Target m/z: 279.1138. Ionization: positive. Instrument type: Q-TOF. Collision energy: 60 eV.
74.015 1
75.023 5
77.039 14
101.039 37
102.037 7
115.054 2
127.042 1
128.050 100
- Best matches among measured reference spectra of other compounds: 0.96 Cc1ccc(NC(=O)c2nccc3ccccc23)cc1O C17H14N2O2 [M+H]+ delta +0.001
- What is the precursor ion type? [M+H]+
- Neutral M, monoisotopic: 278.1055
- Which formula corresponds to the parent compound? C17H14N2O2
- Peak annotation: 128.050 C9H6N+, 77.039 C6H5+, 75.023 C6H3+
- Which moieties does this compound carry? amide; methoxy; benzene ring; pyridine
- Inferred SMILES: COc1ccccc1NC(=O)c1nccc2ccccc12
